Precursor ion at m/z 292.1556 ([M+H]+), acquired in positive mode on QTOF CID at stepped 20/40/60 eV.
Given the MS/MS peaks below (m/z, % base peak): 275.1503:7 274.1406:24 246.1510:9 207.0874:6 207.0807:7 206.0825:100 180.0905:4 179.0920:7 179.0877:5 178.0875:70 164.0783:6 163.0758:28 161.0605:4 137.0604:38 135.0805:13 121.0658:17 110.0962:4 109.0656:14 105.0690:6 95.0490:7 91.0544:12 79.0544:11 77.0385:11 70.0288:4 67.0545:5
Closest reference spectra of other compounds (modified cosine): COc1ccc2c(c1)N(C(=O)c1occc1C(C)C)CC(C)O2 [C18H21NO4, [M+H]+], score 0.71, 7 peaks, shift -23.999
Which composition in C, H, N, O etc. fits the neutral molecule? C16H21NO4
Annotated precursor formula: C16H22NO4+
Annotate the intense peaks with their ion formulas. 206.0825 C11H12NO3+; 178.0875 C10H12NO2+; 163.0758 C10H11O2+; 137.0604 C8H9O2+; 135.0805 C9H11O+; 121.0658 C8H9O+; 109.0656 C7H9O+; 91.0544 C7H7+
Are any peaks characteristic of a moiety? 121.0658 = methoxybenzyl; 91.0544 = benzyl/tropylium; 77.0385 = phenyl
Substructure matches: amide; alcohol; methoxy; benzene ring
Give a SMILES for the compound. COc1ccc2c(c1)OCCN(C(=O)C(C)(O)C1CC1)C2
